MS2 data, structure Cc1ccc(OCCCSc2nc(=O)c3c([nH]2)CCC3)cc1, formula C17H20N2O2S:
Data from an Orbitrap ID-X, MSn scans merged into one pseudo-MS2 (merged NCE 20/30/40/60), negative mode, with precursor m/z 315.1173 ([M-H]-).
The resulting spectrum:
**INTENSE (> 30 %)** 107.0500 [C7H7O-]
**MODERATE (5–30 %)** 57.9755 / 106.0424 [C7H6O-] / 167.0280 [C7H7N2OS-] / 207.0593 [C10H11N2OS-] / 315.1158 [C17H19N2O2S-]
**FAINT (≤ 5 %)** 92.0267 [C6H4O-]
